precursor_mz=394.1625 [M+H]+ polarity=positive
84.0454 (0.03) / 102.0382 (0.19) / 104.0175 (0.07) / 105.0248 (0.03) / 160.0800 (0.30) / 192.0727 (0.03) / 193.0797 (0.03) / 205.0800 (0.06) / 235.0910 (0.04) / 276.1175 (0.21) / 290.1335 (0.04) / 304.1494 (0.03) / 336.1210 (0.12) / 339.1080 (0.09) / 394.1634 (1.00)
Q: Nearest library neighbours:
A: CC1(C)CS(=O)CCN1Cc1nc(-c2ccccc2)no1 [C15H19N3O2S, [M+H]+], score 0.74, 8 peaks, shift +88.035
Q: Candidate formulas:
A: C19H27N3O2S2 (+1.9 ppm), C16H31ClF3NS2 (+3.5 ppm), C14H27F3NO6P (+6.1 ppm); 113 CHNOPSFCl formulas within 10 ppm
Q: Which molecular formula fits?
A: C19H27N3O2S2
Q: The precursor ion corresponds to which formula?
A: C19H28N3O2S2+
Q: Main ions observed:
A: 276.1175 C14H18N3OS+, 160.0800 C7H14NOS+, 102.0382 C4H8NS+
Q: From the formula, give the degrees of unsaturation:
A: 8
Q: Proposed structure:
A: C1CCCCc2sc(NC(=O)CCN3CCS(=O)CC3(C)C)c(C#N)c21
Q: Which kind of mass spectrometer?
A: Bruker timsTOF Pro 2
Q: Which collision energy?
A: stepped 20/40/60 eV
Q: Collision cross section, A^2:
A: 195.7
